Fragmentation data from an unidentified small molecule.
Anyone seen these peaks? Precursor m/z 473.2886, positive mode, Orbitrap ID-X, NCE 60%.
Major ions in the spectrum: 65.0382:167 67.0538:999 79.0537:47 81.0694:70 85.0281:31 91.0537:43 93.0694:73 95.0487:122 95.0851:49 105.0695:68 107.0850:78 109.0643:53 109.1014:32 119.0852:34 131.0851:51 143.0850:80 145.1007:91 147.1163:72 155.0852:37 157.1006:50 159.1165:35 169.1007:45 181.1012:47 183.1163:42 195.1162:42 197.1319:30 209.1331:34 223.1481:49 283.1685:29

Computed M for [M+H]+: 473.2886 - 1.0073 = 472.2813
For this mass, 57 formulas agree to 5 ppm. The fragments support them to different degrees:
C29H41FO2S +0.4 ppm, 99%
C22H33FN10O -2.0 ppm, 96%
C28H40O6 -2.5 ppm, 97%
C32H40OS +2.8 ppm, 95%
C24H36N6O4 +3.2 ppm, 97%
Tied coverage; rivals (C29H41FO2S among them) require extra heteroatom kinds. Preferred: C28H40O6, -2.5 ppm, RDBE 9.
Breaking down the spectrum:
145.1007 C11H13+, loss of C17H28O6
143.0850 C11H11+, loss of C17H30O6
95.0487 C6H7O+, loss of C22H34O5
67.0538 C5H7+, loss of C23H34O6
65.0382 C5H5+, loss of C23H36O6
Answer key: Dihydrowithaferin A (C28H40O6); SMILES CC1=C(CO)C(=O)OC(C(C)C2CCC3C4CC5OC56C(O)CCC(=O)C6(C)C4CCC23C)C1
Identify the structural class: Steroids and steroid derivatives
